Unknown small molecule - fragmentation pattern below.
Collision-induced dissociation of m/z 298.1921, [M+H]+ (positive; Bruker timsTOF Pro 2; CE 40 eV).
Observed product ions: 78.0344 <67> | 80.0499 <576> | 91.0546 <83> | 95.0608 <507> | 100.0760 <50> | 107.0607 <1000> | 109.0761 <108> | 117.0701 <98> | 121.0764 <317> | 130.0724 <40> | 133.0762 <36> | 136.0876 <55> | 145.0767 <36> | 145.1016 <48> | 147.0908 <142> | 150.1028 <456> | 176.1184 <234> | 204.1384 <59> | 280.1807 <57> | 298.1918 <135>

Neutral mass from [M+H]+: 298.1921 - 1.0073 = 297.1848 Da.
Note: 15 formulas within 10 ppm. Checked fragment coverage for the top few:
C15H24FN3O2 -1.5 ppm, 93%
C18H23N3O +2.4 ppm, 95%
C11H20FN9 +7.6 ppm, 91%
C15H27N3OS -9.0 ppm, 93%
The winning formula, C18H23N3O, shows a +2.4 ppm deviation and RDBE 9.
Product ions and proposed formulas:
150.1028 C8H12N3+, loss of C10H12O
121.0764 C7H9N2+, loss of C11H15NO
107.0607 C6H7N2+, loss of C12H17NO
95.0608 C5H7N2+, loss of C13H17NO
80.0499 C5H6N+, loss of C13H18N2O
Pieces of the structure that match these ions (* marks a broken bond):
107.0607 *Cc1ccnc(N)c1
95.0608 *c1ccnc(N)c1
80.0499 *c1ccnc(*)c1
Annotated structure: [(3R,4R)-1-[(2-aminopyridin-4-yl)methyl]-4-phenylpiperidin-3-yl]methanol (C18H23N3O), Nc1cc(CN2CCC(c3ccccc3)C(CO)C2)ccn1
